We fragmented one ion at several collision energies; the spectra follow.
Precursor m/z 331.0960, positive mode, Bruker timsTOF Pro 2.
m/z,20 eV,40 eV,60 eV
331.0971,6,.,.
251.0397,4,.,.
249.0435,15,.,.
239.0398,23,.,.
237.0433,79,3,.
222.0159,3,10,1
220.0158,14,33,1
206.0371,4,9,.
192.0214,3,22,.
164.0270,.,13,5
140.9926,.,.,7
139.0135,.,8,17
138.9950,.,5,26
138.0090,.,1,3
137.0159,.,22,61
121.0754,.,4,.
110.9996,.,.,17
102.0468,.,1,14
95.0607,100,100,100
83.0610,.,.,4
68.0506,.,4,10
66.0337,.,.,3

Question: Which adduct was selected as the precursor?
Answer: [M+H]+
Question: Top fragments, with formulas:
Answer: 249.0435 C12H10ClN2O2+; 237.0433 C11H10ClN2O2+; 220.0158 C11H7ClNO2+; 192.0214 C10H7ClNO+; 164.0270 C9H7ClN+; 110.9996 C6H4Cl+; 95.0607 C5H7N2+
Question: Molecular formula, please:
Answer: C16H15ClN4O2
Question: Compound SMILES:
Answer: Cc1n[nH]cc1CNC(=O)Cc1coc(-c2ccc(Cl)cc2)n1
